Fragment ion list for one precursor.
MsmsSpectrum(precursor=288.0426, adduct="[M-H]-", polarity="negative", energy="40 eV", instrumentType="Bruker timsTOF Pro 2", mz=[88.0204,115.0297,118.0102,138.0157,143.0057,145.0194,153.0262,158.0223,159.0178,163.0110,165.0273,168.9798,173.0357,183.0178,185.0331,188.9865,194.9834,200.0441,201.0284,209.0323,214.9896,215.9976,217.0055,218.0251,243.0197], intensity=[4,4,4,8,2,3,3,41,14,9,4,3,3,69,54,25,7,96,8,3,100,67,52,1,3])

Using [M-H]-, the arithmetic 288.0426 + 1.0073 gives 289.0499 Da for M.
At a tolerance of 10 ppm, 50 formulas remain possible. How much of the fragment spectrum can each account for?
C7H16ClN3O5S -0.1 ppm, 77%
C11H10F3N3OS +0.7 ppm, 95%
C9H15F3NO2PS -5.0 ppm, 66%
C8H11N5O5S +6.2 ppm, 92%
C6H13F2N5O2S2 +6.9 ppm, 89%
Of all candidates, C11H10F3N3OS explains the product ions best (+0.7 ppm, RDBE 7).
Interpreting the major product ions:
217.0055 C8H4F3N2S-, loss of C3H5NO
215.9976 C8H3F3N2S-, loss of C3H6NO
214.9896 C8H2F3N2S-, loss of C3H7NO
185.0331 C8H4F3N2-, loss of C3H5NOS
183.0178 C8H2F3N2-, loss of C3H7NOS
These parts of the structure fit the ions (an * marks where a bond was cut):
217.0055 *Sc1nc(C)cc(C(F)(F)F)c1C#N
215.9976 *Sc1nc(C)cc(C(F)(F)F)c1C#N
214.9896 *Sc1nc(C)cc(C(F)(F)F)c1C#N
185.0331 *c1nc(C)cc(C(F)(F)F)c1C#N
Spectrum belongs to 2-{[3-cyano-6-methyl-4-(trifluoromethyl)pyridin-2-yl]sulfanyl}propanamide (C11H10F3N3OS); structure given as Cc1cc(C(F)(F)F)c(C#N)c(SC(C)C(N)=O)n1.
